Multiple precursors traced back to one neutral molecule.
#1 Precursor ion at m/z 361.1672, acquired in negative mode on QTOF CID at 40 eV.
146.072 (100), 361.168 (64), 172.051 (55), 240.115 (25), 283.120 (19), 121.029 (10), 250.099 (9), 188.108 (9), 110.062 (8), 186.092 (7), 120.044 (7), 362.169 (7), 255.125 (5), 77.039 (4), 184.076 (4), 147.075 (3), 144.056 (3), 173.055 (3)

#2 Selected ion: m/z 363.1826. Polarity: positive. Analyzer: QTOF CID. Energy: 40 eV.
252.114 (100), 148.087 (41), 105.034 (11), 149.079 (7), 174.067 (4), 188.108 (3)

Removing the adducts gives 362.1745 from 361.1672 as [M-H]-; 362.1753 from 363.1826 as [M+H]+.
- Anyone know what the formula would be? C21H22N4O2
- Assigned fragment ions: from the [M-H]- precursor, 283.120 C15H15N4O2-; 240.115 C14H14N3O-; 172.051 C9H6N3O-; 146.072 C8H8N3-; 121.029 C7H5O2-
- Propose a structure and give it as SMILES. Cc1cn2cc(NC(=O)C3CCCCN3C(=O)c3ccccc3)ccc2n1
